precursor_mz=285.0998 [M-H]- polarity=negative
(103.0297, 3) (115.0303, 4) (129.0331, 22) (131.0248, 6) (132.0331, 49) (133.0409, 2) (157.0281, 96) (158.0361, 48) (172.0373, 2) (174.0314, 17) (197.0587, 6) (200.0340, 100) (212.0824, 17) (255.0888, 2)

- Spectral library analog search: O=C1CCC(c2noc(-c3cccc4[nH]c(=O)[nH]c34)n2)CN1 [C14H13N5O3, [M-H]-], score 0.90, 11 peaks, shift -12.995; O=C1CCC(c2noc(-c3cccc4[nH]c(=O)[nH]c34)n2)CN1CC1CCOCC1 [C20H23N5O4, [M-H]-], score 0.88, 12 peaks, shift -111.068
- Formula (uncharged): C14H14N4O3
- What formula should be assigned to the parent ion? C14H13N4O3-
- What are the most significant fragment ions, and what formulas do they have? 132.0331 C7H4N2O-, 131.0248 C7H3N2O-, 115.0303 C7H3N2-
- Structural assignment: n1c(C2CCCOC2)noc1-c1cccc2[nH]c(=O)[nH]c12
- MS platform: Bruker timsTOF Pro 2
- CE: 40 eV
- CCS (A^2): 171.3
